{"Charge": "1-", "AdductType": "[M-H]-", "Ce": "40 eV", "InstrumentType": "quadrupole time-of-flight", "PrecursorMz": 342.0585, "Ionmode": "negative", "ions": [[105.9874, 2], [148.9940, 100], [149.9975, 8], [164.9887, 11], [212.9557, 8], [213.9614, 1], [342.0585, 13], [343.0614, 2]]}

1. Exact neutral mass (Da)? 343.0660
2. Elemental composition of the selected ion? C13H16N3O4S2-
3. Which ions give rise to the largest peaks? 212.9557 C7H3NO3S2-; 148.9940 C7H3NOS-
4. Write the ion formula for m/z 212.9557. C7H3NO3S2-
5. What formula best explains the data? C13H17N3O4S2
6. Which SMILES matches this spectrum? O=c1[nH]c2ccc(S(=O)(=O)N3CCN(CCO)CC3)cc2s1
